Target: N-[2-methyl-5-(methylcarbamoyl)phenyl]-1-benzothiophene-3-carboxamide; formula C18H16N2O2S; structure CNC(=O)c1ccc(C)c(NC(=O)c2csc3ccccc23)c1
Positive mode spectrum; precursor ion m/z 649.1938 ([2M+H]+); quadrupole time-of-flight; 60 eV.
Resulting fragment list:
134.060 : 0.03 <C8H8NO+>; 135.026 : 0.04 <C8H7S+>; 160.040 : 0.03 <C9H6NO2+>; 161.006 : 0.32 <C9H5OS+>; 191.082 : 0.07 <C10H11N2O2+>; 268.079 : 0.08 <C16H14NOS+>; 294.058 : 1.00 <C17H12NO2S+>; 325.101 : 0.06 <C18H17N2O2S+>
Ion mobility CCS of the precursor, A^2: 242.7
